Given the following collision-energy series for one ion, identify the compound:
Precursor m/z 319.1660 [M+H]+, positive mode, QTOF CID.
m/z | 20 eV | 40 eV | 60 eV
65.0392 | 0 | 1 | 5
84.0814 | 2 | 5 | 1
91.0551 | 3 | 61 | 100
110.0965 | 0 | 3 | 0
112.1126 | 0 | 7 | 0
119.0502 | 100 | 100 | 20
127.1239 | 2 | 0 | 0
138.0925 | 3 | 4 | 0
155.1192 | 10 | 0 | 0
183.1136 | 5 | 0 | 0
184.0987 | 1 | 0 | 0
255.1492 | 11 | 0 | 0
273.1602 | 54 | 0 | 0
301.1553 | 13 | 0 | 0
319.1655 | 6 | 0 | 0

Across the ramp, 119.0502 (C8H7O+) is the base peak at the low end and 91.0551 (C7H7+) at the high end.
1. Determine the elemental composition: C17H22N2O4
2. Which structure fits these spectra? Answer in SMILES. Cc1ccccc1C(=O)NC1CCN(C(C(=O)O)C(C)C)C1=O
